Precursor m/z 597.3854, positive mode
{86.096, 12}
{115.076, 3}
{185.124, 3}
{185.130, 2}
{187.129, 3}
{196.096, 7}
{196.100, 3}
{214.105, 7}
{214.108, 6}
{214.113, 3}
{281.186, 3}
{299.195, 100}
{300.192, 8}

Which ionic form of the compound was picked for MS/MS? [2M+H]+
Which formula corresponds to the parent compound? C15H26N2O4
Formula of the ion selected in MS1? C30H53N4O8+
Major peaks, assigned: 299.195 C15H27N2O4+, 214.108 C10H16NO4+, 196.096 C10H14NO3+, 86.096 C5H12N+
Structure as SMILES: CC(C)CN1CC(C(=O)NC2(CO)CCCOC2)CC1=O
Instrument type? Bruker timsTOF Pro 2
Collision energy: stepped 20/40/60 eV
